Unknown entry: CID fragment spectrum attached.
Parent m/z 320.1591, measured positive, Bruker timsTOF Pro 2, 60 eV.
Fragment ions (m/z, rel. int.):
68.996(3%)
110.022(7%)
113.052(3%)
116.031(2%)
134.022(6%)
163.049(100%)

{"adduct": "[M+H]+", "neutral_mass": "319.1508", "precursor_ion": "C14H21F3N3O2+", "fragments": "163.049 C6H6F3N2+, 134.022 C5H3F3N+", "formula": "C14H20F3N3O2", "rdbe": "5", "groups": "carboxylic acid, tertiary amine, piperidine, pyrazole, trifluoromethyl", "smiles": "Cn1ncc(CN2CCC(CCC(=O)O)CC2)c1C(F)(F)F"}
